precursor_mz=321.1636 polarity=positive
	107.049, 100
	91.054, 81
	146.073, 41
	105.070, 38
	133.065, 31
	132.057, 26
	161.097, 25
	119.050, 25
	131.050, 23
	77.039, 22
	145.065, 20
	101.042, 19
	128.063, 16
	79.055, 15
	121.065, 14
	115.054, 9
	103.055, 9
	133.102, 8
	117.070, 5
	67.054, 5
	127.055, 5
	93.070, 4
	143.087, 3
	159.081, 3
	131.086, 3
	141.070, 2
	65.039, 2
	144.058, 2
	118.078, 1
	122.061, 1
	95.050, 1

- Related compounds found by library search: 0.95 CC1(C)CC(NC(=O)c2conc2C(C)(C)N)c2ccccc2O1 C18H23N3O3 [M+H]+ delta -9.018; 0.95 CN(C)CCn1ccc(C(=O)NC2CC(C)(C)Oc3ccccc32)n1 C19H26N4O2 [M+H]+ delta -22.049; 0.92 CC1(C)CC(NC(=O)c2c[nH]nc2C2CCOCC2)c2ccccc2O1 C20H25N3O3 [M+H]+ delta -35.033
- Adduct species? [M+H]+
- Possible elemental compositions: C15H18F2N6 (+0.7 ppm), C17H24N2O2S (+1.5 ppm), C12H24F4N2OS (+5.5 ppm), C19H25ClO2 (+6.3 ppm), C9H21ClN10O (-7.8 ppm); 35 CHNOPSFCl formulas within 10 ppm
- Assigned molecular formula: C17H24N2O2S
- Informative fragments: 91.054 = benzyl/tropylium; 77.039 = phenyl
- SMILES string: CC1(C)CC(NC(=O)NC2CCSCC2)c2ccccc2O1
- Instrument: Bruker timsTOF Pro 2
- Energy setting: 60 eV
- Collision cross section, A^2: 179.0
